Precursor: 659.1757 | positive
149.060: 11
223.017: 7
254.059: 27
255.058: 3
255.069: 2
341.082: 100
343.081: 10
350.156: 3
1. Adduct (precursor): [2M+Na]+
2. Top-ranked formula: C17H18O4S
3. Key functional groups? sulfone; benzene ring
4. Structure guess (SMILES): Cc1ccccc1CS(=O)(=O)Cc1cccc2c1OCCO2
5. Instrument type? Bruker timsTOF Pro 2
6. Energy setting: 40 eV
7. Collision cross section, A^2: 243.1
